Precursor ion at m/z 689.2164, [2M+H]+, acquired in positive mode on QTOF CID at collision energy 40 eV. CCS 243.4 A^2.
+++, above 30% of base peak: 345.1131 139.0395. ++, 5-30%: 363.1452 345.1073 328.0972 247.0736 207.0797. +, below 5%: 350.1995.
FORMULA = C14H20N2O6S
FRAGMENTS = 207.0797 C7H15N2O3S+; 139.0395 C7H7O3+
SMILES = Cc1oc(CN(C)C(=O)C2CCCN2S(C)(=O)=O)cc1C(=O)O
